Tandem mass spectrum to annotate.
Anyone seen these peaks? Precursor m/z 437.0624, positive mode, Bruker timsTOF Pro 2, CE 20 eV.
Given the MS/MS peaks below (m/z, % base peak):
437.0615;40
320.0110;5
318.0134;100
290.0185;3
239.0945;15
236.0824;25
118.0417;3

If [M+H]+ is correct, the neutral compound is 437.0624 - 1.0073 = 436.0551 Da.
Elemental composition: C21H17BrN4O2, +3.8 ppm, RDBE 15.
Consistent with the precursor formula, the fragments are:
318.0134 C15H13BrNO2+, loss of C6H5N3
290.0185 C14H13BrNO+, loss of C7H5N3O
236.0824 C14H10N3O+, loss of C7H8BrNO
Likely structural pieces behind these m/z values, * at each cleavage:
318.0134 *Cc1ccc(C(=O)Nc2cc(Br)ccc2OC)cc1
290.0185 *Cc1ccc(C(=O)Nc2cc(Br)ccc2*)cc1
236.0824 *C(=O)c1ccc(Cn2nnc3ccccc32)cc1
So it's O=C(Nc1cc(Br)ccc1OC)c1ccc(Cn2nnc3ccccc32)cc1, which fits C21H17BrN4O2.
